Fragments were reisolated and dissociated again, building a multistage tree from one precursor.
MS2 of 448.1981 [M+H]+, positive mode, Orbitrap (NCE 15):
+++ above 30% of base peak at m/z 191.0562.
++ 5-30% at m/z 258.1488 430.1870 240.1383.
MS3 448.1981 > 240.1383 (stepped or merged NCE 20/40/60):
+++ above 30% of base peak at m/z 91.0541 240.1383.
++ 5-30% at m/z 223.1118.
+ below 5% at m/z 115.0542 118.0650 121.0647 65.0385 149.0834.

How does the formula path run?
C24H26N5O4+ -(C8H8N4O3)-> C16H18NO+
1. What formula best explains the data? C24H25N5O4
2. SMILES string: COc1cccc(C(O)CN(Cc2ccccc2)C(=O)Cn2cnc3c(cnn3C)c2=O)c1
